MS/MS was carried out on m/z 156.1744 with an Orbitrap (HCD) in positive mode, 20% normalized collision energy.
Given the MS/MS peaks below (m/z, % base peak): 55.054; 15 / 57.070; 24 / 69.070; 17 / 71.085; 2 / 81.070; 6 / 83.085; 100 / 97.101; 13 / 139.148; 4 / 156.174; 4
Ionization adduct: [M+H]+
Exact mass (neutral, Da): 155.1674
Precursor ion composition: C10H22N+
What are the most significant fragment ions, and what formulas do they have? 83.085 C6H11+; 69.070 C5H9+; 57.070 C4H9+
Identify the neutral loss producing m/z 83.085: C4H11N
Which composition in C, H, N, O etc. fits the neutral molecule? C10H21N
How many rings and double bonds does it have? 1
Annotated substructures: primary amine
Name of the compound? 2-Isopropyl-5-methylcyclohexanamine
Structure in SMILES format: CC1CCC(C(C)C)C(N)C1
